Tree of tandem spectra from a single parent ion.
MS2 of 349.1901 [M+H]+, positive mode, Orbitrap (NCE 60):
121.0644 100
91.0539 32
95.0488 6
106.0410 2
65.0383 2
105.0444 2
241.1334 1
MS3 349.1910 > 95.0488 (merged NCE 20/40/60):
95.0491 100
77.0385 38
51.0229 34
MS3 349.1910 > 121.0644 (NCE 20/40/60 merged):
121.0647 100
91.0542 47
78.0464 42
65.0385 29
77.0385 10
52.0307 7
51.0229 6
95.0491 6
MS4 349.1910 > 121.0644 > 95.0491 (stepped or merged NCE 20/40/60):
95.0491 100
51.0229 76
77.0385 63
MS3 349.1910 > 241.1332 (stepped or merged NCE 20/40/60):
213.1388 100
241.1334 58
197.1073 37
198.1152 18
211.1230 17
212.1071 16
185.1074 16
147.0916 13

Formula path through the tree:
C22H25N2O2+ -(C16H18N2O)-> C6H7O+
C22H25N2O2+ -(C14H16N2O)-> C8H9O+ -(C2H2)-> C6H7O+
C22H25N2O2+ -(C7H8O)-> C15H17N2O+
Q: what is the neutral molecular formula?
C22H24N2O2
Predicted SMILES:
COc1cccc(CN2C(=O)C3CCCC3=Nc3cc(C)c(C)cc32)c1
